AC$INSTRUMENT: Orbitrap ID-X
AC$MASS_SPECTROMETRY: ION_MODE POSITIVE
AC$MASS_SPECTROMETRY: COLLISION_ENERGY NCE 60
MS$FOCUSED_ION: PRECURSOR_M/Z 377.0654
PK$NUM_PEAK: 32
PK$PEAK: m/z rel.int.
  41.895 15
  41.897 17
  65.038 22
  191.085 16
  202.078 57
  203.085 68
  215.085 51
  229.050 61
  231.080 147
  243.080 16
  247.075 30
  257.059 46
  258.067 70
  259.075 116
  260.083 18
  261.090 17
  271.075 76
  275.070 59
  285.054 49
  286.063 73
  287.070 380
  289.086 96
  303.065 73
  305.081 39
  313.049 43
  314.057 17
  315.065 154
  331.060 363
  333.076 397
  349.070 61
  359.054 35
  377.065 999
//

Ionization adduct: [M+H]+
Calc. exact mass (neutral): 376.0583
Which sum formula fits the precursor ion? C21H13O7+
MS2 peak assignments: 333.076 C20H13O5+, 331.060 C20H11O5+, 315.065 C20H11O4+, 289.086 C19H13O3+, 287.070 C19H11O3+, 286.063 C19H10O3+, 271.075 C19H11O2+, 259.075 C18H11O2+
Formula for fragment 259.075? C18H11O2+
What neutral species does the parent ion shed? CO2 (carbon dioxide) to 333.076; CH2O2 (formic acid (or H2O + CO)) to 331.060
Formula: C21H12O7
Hydrogen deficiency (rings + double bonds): 16
Which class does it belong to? Benzopyrans / 1-benzopyrans
Functional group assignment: carboxylic acid; lactone; phenol; benzene ring
Translate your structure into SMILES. O=C(O)c1ccc2c(c1)C1(OC2=O)c2ccc(O)cc2Oc2cc(O)ccc21
What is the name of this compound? 6-Carboxyfluorescein
